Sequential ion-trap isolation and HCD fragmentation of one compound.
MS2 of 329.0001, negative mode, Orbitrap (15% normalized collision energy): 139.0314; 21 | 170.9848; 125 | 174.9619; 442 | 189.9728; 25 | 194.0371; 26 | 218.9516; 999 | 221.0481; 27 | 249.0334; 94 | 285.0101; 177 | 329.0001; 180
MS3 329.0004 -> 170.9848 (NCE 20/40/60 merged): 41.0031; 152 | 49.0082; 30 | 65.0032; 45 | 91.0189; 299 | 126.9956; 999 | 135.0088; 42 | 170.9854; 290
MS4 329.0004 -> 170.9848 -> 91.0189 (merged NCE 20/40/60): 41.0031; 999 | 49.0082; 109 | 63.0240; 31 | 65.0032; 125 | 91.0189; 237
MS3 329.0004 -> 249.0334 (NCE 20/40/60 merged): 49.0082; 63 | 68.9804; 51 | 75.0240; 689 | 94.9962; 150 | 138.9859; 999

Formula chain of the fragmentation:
C12H10ClN2O5S- -(CHClO2)-> C11H9N2O3S-
Selected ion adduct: [M-H]-. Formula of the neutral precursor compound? C12H11ClN2O5S. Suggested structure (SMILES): CCc1oncc1NS(=O)(=O)c1ccc(C(=O)O)c(Cl)c1. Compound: 2-chloro-4-[(5-ethyl-1,2-oxazol-4-yl)sulfamoyl]benzoic acid.
